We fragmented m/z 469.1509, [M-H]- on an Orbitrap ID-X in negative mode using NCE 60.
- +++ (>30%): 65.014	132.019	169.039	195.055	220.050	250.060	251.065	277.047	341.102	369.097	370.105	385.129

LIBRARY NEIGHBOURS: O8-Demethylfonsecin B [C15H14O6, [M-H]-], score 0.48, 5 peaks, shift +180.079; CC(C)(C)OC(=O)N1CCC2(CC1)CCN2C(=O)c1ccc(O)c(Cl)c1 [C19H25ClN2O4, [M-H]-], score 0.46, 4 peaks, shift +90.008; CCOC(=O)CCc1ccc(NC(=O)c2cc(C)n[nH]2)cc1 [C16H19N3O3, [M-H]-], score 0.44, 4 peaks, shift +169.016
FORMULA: C26H22N4O5
FRAGMENTS: 250.060 C14H8N3O2-; 220.050 C13H6N3O-; 65.014 C3HN2-
GROUPS: amide, methoxy, benzene ring, pyrazole
SMILES: COc1ccc(C2CC(c3c(O)cc(C)oc3=O)=Nc3c(C(=O)Nc4ccccc4)cnn32)cc1
